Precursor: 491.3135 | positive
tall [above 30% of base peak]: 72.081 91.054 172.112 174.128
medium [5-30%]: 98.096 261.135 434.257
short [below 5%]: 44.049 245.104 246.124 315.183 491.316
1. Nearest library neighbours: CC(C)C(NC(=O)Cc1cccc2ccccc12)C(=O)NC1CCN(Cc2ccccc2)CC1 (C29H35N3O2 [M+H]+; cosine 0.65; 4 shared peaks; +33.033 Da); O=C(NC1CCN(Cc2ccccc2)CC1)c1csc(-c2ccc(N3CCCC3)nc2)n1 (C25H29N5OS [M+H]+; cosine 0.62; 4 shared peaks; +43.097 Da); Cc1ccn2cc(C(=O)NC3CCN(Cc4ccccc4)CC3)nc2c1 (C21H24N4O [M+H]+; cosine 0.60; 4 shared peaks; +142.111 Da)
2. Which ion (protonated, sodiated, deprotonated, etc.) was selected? [M+H]+
3. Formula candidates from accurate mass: C28H38N6O2 (+1.2 ppm), C20H43ClN10S (-3.9 ppm), C24H43F5O4 (-3.9 ppm), C22H46ClF3N4S (-4.4 ppm), C23H46F4N2S2 (+4.8 ppm); 55 CHNOPSFCl formulas within 5 ppm
4. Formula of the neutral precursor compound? C28H38N6O2
5. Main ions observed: 434.257 C25H32N5O2+, 261.135 C13H17N4O2+, 246.124 C13H16N3O2+, 174.128 C12H16N+, 172.112 C12H14N+, 98.096 C6H12N+, 91.054 C7H7+, 72.081 C4H10N+
6. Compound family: Piperidines / Benzylpiperidines
7. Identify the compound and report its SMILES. COc1cc2nc(N3CCCN(C)CC3)nc(NC3CCN(Cc4ccccc4)CC3)c2cc1OC
8. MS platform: Orbitrap ID-X
9. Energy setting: NCE 45%
